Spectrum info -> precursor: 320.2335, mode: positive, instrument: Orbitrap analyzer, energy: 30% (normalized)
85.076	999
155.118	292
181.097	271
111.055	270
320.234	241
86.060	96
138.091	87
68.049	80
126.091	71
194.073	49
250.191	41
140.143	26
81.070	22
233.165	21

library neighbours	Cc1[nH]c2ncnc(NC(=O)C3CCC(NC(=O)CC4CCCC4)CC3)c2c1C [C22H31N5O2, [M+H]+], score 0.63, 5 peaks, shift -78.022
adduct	[M+H]+
candidate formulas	C18H29N3O2 (+0.8 ppm), C15H30FN3O3 (-2.8 ppm), C13H30ClN7 (+3.5 ppm), C16H34NO3P (-4.4 ppm); 6 CHNOPSFCl formulas within 5 ppm
formula	C18H29N3O2
rdbe	6
smiles	CCCc1nc(C)c(CNC(=O)NC2CC2C2CCCCC2)o1
